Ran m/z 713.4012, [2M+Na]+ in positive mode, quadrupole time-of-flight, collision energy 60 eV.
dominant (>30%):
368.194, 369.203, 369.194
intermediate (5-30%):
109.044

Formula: C19H27N3O3
Fragments: 368.194 C19H27N3NaO3+
